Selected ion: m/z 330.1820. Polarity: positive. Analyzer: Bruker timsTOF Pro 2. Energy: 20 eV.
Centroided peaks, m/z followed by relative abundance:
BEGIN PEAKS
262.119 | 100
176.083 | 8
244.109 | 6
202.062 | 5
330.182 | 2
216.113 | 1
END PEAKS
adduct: [M+H]+
formula: C18H23N3O3
name: 2-(cyclopentyloxy)-N-[3-(5-methyl-1,3,4-oxadiazol-2-yl)phenyl]butanamide
smiles: CCC(OC1CCCC1)C(=O)Nc1cccc(-c2nnc(C)o2)c1
